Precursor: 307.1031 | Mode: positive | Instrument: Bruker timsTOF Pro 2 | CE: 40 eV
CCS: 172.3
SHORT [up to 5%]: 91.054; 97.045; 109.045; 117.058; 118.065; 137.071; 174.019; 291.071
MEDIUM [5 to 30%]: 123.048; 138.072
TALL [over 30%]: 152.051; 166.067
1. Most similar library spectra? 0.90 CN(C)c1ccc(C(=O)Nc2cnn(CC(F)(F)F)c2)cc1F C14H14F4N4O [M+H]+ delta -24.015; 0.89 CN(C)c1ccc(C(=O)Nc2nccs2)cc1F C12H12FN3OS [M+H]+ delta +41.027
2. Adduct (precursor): [M+H]+
3. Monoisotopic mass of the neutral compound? 306.0951
4. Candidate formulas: C13H22O4S2 (-0.4 ppm), C14H15FN4OS (+2.5 ppm), C18H20Cl2 (+5.3 ppm), C6H14ClF3N8O (+8.8 ppm); 50 CHNOPSFCl formulas within 10 ppm
5. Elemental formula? C14H15FN4OS
6. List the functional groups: amide, aniline nitrogen, benzene ring, aryl fluoride
7. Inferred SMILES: CN(C)c1ccc(C(=O)Nc2nnc(C3CC3)s2)cc1F
